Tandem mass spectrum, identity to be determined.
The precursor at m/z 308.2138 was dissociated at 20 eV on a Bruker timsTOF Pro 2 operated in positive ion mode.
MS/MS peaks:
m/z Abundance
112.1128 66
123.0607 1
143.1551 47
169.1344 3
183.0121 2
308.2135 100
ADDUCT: [M+H]+
NEUTRAL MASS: 307.2060
FRAGMENTS: 143.1551 C8H19N2+; 112.1128 C7H14N+
FORMULA: C17H26FN3O
RDBE: 6
SMILES: Cc1ccc(CNC(=O)N(C)CC2CCN(C)CC2)cc1F
